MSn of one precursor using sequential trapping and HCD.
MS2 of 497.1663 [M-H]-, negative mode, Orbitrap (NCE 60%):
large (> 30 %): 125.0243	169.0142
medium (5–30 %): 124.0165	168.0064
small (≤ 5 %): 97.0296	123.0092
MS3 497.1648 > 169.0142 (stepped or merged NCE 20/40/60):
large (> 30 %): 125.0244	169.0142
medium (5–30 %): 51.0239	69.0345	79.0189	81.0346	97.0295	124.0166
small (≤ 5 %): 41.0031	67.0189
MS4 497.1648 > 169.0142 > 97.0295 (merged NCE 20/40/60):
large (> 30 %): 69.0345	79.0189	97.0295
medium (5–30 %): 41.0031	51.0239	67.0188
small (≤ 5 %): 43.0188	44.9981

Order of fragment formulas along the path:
C23H29O12- -(C16H24O7)-> C7H5O5- -(C2O3)-> C5H5O2-
Molecular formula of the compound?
C23H30O12
Where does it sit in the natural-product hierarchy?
Shikimates and Phenylpropanoids / Phenolic acids (C6-C1) / Gallotannins
What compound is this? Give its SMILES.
CC(C)(O)C1CC=C(C(=O)OCC2OC(Oc3cc(C(=O)O)cc(O)c3O)C(O)C(O)C2O)CC1
Compound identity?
cypellocarpin A
